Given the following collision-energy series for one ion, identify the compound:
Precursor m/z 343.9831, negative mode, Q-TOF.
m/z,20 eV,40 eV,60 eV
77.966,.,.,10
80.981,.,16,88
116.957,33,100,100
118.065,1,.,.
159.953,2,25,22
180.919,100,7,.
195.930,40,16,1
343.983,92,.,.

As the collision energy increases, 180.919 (C4H2ClO2S2-) gives way to 116.957 (C4H2ClS-) as the dominant ion.
- Adduct: [M-H]-
- Product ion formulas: 195.930 C4H3ClNO2S2-; 180.919 C4H2ClO2S2-; 159.953 C4H2NO2S2-; 116.957 C4H2ClS-; 80.981 C4HS-
- Give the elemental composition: C13H12ClNO4S2
- Structural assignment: O=C(O)C(Cc1ccccc1)NS(=O)(=O)c1ccc(Cl)s1
